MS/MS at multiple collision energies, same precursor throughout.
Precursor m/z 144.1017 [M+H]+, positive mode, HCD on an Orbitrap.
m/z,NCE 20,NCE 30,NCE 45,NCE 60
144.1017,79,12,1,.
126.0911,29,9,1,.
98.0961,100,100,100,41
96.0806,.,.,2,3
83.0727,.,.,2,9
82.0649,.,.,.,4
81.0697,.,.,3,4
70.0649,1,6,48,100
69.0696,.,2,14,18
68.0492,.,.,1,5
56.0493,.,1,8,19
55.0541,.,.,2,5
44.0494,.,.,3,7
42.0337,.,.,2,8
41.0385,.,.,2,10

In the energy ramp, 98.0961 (C6H12N+) starts as the base peak and 70.0649 (C4H8N+) ends as it.
{"formula": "C7H13NO2", "smiles": "CC1(C(=O)O)CCCNC1", "name": "3-Methylpiperidine-3-carboxylic acid"}
